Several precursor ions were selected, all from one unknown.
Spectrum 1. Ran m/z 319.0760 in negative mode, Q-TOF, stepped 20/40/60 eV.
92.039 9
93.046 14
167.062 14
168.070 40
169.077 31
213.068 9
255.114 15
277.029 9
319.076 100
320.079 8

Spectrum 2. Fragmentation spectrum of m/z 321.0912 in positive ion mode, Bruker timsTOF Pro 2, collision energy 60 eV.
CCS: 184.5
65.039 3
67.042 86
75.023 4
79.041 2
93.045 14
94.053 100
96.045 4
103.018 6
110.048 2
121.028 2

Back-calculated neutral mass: 320.0833 from 319.0760 as [M-H]-; 320.0839 from 321.0912 as [M+H]+.
Question: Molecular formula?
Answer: C15H16N2O4S
Question: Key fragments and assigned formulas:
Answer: from the [M-H]- precursor, 277.029 C12H9N2O4S-, 93.046 C5H5N2-, 92.039 C5H4N2-
Question: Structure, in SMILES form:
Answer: O(CCC)C(=O)c1ccc(S(=O)(=O)Nc2ccncc2)cc1
